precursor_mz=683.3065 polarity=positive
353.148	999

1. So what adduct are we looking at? [2M+Na]+
2. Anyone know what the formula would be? C18H22N2O4
3. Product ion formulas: 353.148 C18H22N2NaO4+
4. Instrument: Bruker timsTOF Pro 2
5. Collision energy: 40 eV
6. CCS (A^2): 265.1
